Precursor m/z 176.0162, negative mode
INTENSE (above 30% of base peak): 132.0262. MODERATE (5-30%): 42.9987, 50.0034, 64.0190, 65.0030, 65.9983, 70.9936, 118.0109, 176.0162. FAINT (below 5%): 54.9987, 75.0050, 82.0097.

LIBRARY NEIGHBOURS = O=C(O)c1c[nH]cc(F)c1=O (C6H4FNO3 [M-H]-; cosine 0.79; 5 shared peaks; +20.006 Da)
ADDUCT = [M-H]-
CANDIDATE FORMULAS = C6H5F2NO3 (-1.5 ppm), C9H4FNO2 (+4.9 ppm)
FORMULA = C6H5F2NO3
PRECURSOR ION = C6H4F2NO3-
NEUTRAL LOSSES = CO2 (carbon dioxide) to 132.0262
GROUPS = carboxylic acid
SMILES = Cc1noc(C(F)F)c1C(=O)O
INSTRUMENT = Orbitrap ID-X, MSn scans merged into one pseudo-MS2
COLLISION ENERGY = stepped or merged NCE 15/20/40/60
